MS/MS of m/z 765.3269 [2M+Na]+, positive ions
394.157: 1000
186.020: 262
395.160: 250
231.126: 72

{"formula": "C17H26FN3O3S", "instrument": "Bruker timsTOF Pro 2", "collision_energy": "40 eV", "ccs": "261.6"}
